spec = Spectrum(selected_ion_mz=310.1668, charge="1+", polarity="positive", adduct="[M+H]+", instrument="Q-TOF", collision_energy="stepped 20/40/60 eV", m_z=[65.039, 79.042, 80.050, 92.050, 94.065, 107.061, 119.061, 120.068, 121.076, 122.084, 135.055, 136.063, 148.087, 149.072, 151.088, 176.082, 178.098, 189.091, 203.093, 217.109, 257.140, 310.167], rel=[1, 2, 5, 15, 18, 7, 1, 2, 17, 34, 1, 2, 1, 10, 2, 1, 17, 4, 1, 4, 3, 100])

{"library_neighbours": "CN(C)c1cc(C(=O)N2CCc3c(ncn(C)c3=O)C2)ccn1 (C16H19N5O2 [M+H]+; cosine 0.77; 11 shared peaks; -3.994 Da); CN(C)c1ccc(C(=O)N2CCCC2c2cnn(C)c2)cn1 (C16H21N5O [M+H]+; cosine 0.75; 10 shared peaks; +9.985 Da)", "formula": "C17H19N5O", "fragments": "178.098 C9H12N3O+, 122.084 C7H10N2+, 94.065 C6H8N+", "smiles": "CN(C)c1cc(C(=O)N(CCC#N)Cc2cccnc2)ccn1", "name": "N-(2-cyanoethyl)-2-(dimethylamino)-N-[(pyridin-3-yl)methyl]pyridine-4-carboxamide"}
